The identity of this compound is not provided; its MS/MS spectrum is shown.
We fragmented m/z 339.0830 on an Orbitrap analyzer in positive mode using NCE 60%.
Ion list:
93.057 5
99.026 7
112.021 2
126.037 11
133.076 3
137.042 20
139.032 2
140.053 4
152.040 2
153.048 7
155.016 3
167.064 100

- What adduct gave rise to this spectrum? [M+H]+
- Which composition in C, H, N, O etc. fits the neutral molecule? C15H18N2O3S2
- Assigned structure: CCc1ccc(C(C)=NNS(=O)(=O)c2ccc(OC)cc2)s1
- Compound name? N'-[1-(5-ethyl-2-thienyl)ethylidene]-4-methoxybenzenesulfonohydrazide
